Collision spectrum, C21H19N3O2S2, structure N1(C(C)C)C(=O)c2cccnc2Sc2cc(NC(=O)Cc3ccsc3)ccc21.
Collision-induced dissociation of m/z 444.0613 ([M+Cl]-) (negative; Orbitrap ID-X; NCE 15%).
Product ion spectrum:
tall: 408.084 [C21H18N3O2S2-]
medium: 376.038 407.976 444.061
